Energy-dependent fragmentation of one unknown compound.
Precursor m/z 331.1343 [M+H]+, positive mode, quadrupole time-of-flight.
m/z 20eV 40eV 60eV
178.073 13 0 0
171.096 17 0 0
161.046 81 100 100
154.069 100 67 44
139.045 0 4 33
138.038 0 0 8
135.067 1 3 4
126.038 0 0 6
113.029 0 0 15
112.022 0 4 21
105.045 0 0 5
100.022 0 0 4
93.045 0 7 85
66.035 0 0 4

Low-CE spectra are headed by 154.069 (C8H12NS+); high-CE spectra are headed by 161.046 (C7H5N4O+).
- Assign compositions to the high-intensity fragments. 178.073 C7H8N5O+; 171.096 C8H15N2S+; 161.046 C7H5N4O+; 154.069 C8H12NS+; 139.045 C7H9NS+; 93.045 C5H5N2+
- Deduce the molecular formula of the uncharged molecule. C15H18N6OS
- Write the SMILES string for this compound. c1cccc2nnc(NC(=O)NC(C)(CC)c3nc(C)cs3)n12
